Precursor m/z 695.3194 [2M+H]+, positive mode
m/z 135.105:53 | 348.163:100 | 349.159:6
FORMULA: C19H25NO3S
FRAGMENTS: 348.163 C19H26NO3S+; 135.105 C9H13N+
GROUPS: methoxy, aniline nitrogen, sulfonamide, benzene ring
SMILES: COc1ccc(C(C)C)cc1S(=O)(=O)Nc1c(C)cc(C)cc1C
INSTRUMENT: Bruker timsTOF Pro 2
COLLISION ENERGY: 20 eV
CCS: 250.2
